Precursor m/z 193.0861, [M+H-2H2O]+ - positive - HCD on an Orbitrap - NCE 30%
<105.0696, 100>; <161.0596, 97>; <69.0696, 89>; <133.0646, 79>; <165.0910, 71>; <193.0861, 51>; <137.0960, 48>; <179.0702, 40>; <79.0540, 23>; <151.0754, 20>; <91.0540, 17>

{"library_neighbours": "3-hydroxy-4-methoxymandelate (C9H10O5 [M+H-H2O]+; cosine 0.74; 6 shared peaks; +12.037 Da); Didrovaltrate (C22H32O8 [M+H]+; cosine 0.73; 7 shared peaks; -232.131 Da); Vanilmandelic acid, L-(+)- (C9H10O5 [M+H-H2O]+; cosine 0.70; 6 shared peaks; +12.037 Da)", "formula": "C11H16O5", "class": "Pyranones and derivatives", "np_class": "Polyketides > Cyclic polyketides > 2-pyrone derivatives", "smiles": "COc1cc(=O)oc(C(C)C(C)O)c1CO", "name": "(7S,8R)-(-)-Chlamydospordiol"}
